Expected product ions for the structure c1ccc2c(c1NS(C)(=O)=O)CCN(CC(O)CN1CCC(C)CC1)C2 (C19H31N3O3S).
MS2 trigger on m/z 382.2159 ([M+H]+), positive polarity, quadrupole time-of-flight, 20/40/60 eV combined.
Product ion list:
strong (>30%): 112.112 156.139 283.112 382.216
medium (5-30%): 131.073 132.078 159.092 160.100 204.126 239.085
weak (<5%): 70.065 130.066 133.089 144.081 145.076 285.110
Collision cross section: 184.5
